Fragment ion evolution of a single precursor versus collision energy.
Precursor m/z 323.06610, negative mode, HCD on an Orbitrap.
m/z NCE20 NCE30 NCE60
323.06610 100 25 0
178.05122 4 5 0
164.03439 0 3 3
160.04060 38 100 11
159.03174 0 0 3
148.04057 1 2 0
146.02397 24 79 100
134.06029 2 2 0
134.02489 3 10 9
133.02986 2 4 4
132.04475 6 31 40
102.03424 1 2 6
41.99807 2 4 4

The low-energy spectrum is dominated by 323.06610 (C17H11N2O5-), the high-energy spectrum by 146.02397 (C8H4NO2-).
Fragmented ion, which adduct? [M-H]-
MolecularFormula: C17H12N2O5
Identify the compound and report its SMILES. O=C1c2ccccc2C(=O)N1CC(=O)Nc1ccc2c(c1)OCO2
